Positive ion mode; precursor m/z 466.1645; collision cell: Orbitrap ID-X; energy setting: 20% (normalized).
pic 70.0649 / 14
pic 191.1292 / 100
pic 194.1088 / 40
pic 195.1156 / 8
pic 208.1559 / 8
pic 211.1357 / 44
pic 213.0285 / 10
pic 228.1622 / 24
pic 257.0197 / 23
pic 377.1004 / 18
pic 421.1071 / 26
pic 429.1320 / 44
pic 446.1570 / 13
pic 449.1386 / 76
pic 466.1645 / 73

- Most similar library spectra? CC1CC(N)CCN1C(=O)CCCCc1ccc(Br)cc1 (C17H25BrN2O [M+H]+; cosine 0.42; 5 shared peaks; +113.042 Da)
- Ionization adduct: [M+H]+
- Uncharged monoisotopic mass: 465.1559
- State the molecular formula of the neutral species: C20H22F3N7OS
- Peak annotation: 449.1386 C20H20F3N6OS+; 429.1320 C20H19F2N6OS+; 211.1357 C10H16FN4+; 194.1088 C10H13FN3+; 191.1292 C10H15N4+
- Class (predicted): Azoles / Thiazoles
- Identify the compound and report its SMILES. Fc1cccc(F)c1-c1nc(C(=O)Nc2cnn(C)c2N2CCC(N)C(F)CC2)c(N)s1
